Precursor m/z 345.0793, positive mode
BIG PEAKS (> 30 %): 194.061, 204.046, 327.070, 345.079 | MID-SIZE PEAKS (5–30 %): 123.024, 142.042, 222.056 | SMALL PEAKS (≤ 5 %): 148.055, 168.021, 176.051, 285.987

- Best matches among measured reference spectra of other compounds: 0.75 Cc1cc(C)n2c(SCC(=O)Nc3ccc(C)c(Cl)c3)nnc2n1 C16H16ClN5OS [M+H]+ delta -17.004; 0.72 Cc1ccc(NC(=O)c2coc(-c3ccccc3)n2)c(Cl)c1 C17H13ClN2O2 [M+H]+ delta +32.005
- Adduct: [M+H]+
- Neutral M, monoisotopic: 344.0728
- Anyone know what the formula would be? C18H14ClFN2O2
- Please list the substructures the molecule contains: amide, benzene ring, aryl fluoride, aryl chloride
- Propose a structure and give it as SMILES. N(C(=O)Cc1cc(-c2ccc(F)cc2)on1)c1cccc(Cl)c1C
- Instrument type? Orbitrap ID-X
- Collision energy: NCE 20%
